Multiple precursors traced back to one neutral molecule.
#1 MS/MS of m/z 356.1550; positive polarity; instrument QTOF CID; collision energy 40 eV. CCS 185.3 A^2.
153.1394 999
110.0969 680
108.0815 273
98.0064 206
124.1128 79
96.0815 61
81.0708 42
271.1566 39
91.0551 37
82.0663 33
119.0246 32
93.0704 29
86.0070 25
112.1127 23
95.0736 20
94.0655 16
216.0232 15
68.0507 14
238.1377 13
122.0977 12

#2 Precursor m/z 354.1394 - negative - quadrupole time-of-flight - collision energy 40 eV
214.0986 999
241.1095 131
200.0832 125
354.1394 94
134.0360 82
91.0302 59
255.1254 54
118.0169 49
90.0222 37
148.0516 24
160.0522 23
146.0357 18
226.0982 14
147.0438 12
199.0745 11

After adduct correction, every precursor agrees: 355.1477 from 356.1550 as [M+H]+; 355.1467 from 354.1394 as [M-H]-.
Question: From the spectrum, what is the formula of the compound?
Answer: C18H21N5OS
Question: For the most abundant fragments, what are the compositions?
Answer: from the [M+H]+ precursor, 153.1394 C9H17N2+, 124.1128 C8H14N+, 110.0969 C7H12N+, 108.0815 C7H10N+, 98.0064 C4H4NS+
Question: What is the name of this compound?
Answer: 5-(1-{methyl[(1,3-thiazol-2-yl)methyl]amino}-6-azaspiro[2.5]octane-6-carbonyl)-1H-pyrrole-3-carbonitrile
Question: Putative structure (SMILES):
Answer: C(#N)c1c[nH]c(C(=O)N2CCC3(CC2)CC3N(C)Cc2nccs2)c1
